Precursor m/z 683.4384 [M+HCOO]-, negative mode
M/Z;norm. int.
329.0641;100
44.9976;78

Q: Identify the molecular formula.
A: C36H62O9
Q: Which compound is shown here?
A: Mogroside I E1
Q: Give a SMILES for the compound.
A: CC(CCC(O)C(C)(C)O)C1CCC2(C)C3CC=C4C(CCC(OC5OC(CO)C(O)C(O)C5O)C4(C)C)C3(C)C(O)CC12C
Q: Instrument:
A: Orbitrap ID-X
Q: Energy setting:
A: NCE 30%
